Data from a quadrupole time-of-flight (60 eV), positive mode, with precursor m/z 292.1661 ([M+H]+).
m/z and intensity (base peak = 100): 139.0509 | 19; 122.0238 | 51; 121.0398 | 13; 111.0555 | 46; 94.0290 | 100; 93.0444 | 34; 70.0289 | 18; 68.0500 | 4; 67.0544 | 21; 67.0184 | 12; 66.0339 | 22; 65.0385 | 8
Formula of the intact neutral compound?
C15H21N3O3
Structure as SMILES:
O=C(NC1CCCC1N1CCC(O)C1)c1cc[nH]c(=O)c1
